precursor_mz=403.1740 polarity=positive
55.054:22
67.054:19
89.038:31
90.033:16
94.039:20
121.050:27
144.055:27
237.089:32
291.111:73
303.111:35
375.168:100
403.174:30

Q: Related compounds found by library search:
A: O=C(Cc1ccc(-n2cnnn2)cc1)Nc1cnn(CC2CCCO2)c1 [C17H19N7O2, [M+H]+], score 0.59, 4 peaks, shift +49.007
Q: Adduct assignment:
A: [M+H]+
Q: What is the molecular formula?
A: C19H18N10O
Q: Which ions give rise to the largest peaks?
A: 94.039 C4H4N3+; 90.033 C6H4N+; 67.054 C5H7+; 55.054 C4H7+
Q: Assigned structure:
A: c1nn(C2CCOCC2)cc1Nc1ncc2nnn(-c3ccc4cn[nH]c4c3)c2n1
Q: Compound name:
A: GCN2-IN-1
Q: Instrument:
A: Orbitrap ID-X
Q: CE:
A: NCE 20/30/60 merged
